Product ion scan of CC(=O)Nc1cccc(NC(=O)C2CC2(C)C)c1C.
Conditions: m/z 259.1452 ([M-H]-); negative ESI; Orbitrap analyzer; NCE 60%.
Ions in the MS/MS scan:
41.0029;60[C2HO-]  41.9981;41[CNO-]  121.0767;999[C7H9N2-]  130.0535;22[C8H6N2-]  144.0687;34[C9H8N2-]  145.0767;395[C9H9N2-]  147.0560;143[C8H7N2O-]  163.0872;81[C9H11N2O-]
